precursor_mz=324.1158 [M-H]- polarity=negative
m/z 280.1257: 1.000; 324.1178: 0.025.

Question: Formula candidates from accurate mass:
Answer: C18H16FN3O2 (+1.3 ppm), C13H19F4N3S (-1.6 ppm), C14H25Cl2NO3 (+5.9 ppm), C11H21FN3O5P (+8.6 ppm); 45 CHNOPSFCl formulas within 10 ppm
Question: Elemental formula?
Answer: C18H16FN3O2
Question: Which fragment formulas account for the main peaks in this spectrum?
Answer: 280.1257 C17H15FN3-
Question: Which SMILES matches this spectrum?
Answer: CCc1nn(C)cc1C=Cc1cc(C(=O)O)c2ccc(F)cc2n1
Question: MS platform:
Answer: Bruker timsTOF Pro 2
Question: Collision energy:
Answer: 20 eV
Question: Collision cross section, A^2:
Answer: 189.7
